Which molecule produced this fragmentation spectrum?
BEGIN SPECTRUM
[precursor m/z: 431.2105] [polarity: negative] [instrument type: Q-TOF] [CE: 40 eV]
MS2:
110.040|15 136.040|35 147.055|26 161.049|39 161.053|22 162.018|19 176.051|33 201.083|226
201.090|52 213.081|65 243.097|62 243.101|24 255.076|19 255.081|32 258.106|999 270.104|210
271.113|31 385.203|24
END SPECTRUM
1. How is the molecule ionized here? [M+HCOO]-
2. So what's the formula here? C21H27FN4O2
3. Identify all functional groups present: amide, lactam, benzene ring, pyrazole, aryl fluoride
4. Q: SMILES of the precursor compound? CC(C)CCC(=O)NCC1CC(=O)N(C)C1c1cnn(-c2ccc(F)cc2)c1
